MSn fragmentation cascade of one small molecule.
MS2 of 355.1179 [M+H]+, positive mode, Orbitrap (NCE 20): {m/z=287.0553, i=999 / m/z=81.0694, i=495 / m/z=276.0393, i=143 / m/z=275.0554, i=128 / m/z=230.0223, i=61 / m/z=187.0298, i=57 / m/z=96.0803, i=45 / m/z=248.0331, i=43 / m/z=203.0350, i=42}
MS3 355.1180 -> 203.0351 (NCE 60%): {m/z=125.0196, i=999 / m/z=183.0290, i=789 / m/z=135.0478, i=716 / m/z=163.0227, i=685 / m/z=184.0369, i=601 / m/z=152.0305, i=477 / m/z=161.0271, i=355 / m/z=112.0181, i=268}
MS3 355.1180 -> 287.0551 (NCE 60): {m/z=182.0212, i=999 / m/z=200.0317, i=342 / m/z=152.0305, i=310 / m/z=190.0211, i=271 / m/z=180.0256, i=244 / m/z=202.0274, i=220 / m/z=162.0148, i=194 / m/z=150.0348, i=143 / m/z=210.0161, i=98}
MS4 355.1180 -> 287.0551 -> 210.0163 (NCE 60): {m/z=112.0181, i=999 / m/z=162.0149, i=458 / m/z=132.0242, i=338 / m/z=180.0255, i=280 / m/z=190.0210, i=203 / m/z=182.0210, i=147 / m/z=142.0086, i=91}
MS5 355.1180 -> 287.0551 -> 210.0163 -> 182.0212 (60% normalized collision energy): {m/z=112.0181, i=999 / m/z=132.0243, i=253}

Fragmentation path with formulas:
C16H15F4N4O+ -(C5H8)-> C11H7F4N4O+
Formula: C16H14F4N4O
Smiles: CC1=CCN(C(=O)c2nnn(-c3ccc(F)cc3)c2C(F)(F)F)CC1
